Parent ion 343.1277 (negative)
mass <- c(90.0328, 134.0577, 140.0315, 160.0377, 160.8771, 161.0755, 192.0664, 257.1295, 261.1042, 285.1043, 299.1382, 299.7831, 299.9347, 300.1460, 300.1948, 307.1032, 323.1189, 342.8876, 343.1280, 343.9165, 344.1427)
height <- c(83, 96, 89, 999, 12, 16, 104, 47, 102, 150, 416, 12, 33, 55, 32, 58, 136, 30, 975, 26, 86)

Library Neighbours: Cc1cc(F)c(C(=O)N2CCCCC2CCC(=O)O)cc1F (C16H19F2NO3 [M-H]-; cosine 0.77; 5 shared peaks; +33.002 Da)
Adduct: [M-H]-
Formula: C16H19F3N2O3
Neutral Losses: FH (hydrogen fluoride) to 323.1189; CO2 (carbon dioxide) to 299.1382
Smiles: Cc1ncc(C(F)(F)F)cc1C(=O)N1CCCC(CC(=O)O)CC1
Instrument: Bruker timsTOF Pro 2
Collision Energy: 20/40/60 eV combined
Ccs: 187.1
